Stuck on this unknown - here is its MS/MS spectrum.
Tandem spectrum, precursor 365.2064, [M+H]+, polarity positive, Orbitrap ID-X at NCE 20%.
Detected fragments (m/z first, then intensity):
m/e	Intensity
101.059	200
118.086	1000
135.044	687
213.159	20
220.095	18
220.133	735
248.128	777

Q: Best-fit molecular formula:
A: C19H28N2O5
Q: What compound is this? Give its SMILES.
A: COC(=O)CCCNC(=O)C(CC(C)C)NC(=O)c1ccc(OC)cc1
